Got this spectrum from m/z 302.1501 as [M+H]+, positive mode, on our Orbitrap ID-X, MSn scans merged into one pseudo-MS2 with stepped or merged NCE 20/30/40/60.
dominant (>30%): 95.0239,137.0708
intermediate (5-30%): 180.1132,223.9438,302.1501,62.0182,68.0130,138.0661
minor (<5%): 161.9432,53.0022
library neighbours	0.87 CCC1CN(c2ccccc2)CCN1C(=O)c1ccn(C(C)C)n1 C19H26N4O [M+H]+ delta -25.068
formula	C16H19N3O3
fragments	180.1132 C9H14N3O+, 137.0708 C7H9N2O+, 95.0239 C4H3N2O+
smiles	CC(C)n1cc(C(=O)N2CCOc3cc(O)ccc3C2)cn1
name	4-[1-(propan-2-yl)-1H-pyrazole-4-carbonyl]-2,3,4,5-tetrahydro-1,4-benzoxazepin-8-ol
